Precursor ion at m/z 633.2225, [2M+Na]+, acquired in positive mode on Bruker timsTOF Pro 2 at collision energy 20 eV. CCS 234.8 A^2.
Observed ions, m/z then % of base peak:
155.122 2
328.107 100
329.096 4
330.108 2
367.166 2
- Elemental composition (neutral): C15H16FN3O3
- Identify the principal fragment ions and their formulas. 328.107 C15H16FN3NaO3+
- Unsaturation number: 9
- Please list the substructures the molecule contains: carboxylic acid, amide, pyridine, piperidine, imidazole, aryl fluoride
- Candidate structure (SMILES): O=C(O)CC1CCN(C(=O)c2ncc3c(F)cccn23)CC1
